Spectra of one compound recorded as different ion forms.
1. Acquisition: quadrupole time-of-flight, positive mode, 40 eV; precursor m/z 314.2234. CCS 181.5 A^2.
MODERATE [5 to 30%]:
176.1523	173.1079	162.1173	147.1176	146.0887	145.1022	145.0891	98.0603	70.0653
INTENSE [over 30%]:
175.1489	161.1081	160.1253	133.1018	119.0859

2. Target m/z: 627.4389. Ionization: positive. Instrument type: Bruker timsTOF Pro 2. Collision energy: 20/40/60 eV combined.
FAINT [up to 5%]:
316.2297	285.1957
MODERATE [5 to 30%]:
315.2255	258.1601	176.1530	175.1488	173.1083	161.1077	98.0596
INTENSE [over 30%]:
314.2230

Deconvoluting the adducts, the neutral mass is 313.2161 from 314.2234 as [M+H]+, 313.2158 from 627.4389 as [2M+H]+.
Question: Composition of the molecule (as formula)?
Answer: C19H27N3O
Question: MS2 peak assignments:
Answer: from the [M+H]+ precursor, 175.1489 C13H19+; 173.1079 C11H13N2+; 161.1081 C10H13N2+; 160.1253 C12H16+; 119.0859 C9H11+
Question: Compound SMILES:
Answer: c1c(C(C)(C)C)cc(C)c(Cc2noc(C3CCNC3)n2)c1C
